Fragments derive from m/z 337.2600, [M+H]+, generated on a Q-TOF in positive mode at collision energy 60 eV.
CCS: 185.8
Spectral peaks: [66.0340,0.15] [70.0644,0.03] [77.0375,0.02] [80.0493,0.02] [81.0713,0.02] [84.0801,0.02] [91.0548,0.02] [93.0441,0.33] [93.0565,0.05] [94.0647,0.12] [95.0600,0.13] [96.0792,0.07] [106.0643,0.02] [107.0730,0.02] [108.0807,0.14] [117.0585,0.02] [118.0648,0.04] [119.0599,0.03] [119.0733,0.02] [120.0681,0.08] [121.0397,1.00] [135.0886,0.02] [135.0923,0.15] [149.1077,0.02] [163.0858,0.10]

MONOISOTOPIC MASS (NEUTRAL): 336.2525
Write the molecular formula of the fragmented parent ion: C18H33N4O2+
Fragmentation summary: 135.0923 C8H11N2+, 121.0397 C6H5N2O+, 108.0807 C7H10N+, 93.0441 C5H5N2+, 66.0340 C4H4N+
How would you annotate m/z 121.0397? C6H5N2O+
Which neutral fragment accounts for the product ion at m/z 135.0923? C10H22N2O2
Candidate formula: C18H32N4O2
Index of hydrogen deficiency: 5
Functional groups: secondary amine, tertiary amine, morpholine, pyrazole
Any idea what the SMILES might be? Cn1cc(C2OCCCC2CNCCN2CCOCC2(C)C)cn1
